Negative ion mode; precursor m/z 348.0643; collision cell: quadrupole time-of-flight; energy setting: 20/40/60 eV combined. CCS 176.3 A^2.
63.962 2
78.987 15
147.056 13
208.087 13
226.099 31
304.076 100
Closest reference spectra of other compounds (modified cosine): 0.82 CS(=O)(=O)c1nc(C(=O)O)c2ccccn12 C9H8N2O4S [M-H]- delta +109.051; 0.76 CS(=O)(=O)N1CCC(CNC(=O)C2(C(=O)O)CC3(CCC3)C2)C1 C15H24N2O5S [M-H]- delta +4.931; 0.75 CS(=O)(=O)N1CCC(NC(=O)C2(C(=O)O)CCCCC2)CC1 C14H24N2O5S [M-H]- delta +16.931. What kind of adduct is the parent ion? [M-H]-. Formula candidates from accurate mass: C8H18ClF2N7S2 (-1.7 ppm), C18H17ClFNOS (+3.5 ppm), C10H13ClF5N5O (-3.7 ppm), C15H15N3O5S (-4.8 ppm), C14H15F3NO4P (+7.2 ppm); 107 CHNOPSFCl formulas within 10 ppm. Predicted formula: C15H15N3O5S. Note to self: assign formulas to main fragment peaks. 304.076 C14H14N3O3S-; 226.099 C13H12N3O-; 208.087 C13H10N3-; 147.056 C8H7N2O-; 78.987 CH3O2S-. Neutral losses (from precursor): CO2 (carbon dioxide) to 304.076. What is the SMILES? Cc1ccc(NS(C)(=O)=O)c(NC(=O)c2cccc(C(=O)O)n2)c1.
